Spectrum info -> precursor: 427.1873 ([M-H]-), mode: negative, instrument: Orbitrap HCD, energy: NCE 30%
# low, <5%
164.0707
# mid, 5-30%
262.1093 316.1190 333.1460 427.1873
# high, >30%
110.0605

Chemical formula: C24H24N6O2
Please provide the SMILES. Cc1ccc(CNC(=O)CCc2nnc3c4cc(-c5ccc(C)c(C)c5)nn4ccn23)o1
